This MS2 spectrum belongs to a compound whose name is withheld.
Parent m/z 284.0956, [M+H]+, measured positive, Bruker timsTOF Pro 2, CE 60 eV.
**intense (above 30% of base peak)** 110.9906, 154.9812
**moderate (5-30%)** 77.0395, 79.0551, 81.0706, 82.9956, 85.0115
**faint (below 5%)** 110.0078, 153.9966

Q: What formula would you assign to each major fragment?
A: 154.9812 C6H3O3S+, 110.9906 C5H3OS+, 79.0551 C6H7+
Q: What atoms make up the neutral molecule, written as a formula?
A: C13H17NO4S
Q: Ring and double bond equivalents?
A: 6
Q: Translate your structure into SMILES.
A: COCCC1(NC(=O)c2ccc(C(=O)O)s2)CCC1
